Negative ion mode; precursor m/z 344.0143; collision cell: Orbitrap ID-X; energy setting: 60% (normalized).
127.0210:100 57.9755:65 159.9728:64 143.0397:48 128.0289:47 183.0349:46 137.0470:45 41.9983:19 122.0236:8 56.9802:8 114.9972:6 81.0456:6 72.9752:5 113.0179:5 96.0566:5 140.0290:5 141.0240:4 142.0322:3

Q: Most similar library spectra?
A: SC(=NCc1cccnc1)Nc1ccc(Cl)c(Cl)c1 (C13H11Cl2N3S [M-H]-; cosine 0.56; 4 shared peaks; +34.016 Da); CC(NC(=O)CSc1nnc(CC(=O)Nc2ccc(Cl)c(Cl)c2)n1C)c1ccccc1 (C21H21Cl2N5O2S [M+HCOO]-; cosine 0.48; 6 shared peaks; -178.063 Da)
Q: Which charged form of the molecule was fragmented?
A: [M-H]-
Q: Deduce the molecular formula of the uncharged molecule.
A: C12H13Cl2N5OS
Q: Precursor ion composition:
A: C12H12Cl2N5OS-
Q: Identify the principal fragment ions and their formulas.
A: 159.9728 C6H4Cl2N-, 143.0397 C4H7N4S-, 128.0289 C4H6N3S-, 127.0210 C4H5N3S-, 57.9755 CNS-
Q: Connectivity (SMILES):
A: CCc1nnc(SCC(=O)Nc2cc(Cl)cc(Cl)c2)n1N
Q: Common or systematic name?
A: 2-[(4-amino-5-ethyl-4H-1,2,4-triazol-3-yl)sulfanyl]-N-(3,5-dichlorophenyl)acetamide
